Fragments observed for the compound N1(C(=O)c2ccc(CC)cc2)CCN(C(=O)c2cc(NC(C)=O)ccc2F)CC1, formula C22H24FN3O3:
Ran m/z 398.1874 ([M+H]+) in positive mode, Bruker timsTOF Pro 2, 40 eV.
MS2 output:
abundant, above 30% of base peak: 133.0653
less abundant, 5-30%: 180.0464 105.0704
low abundance, below 5%: 79.0545 103.0546 77.0388
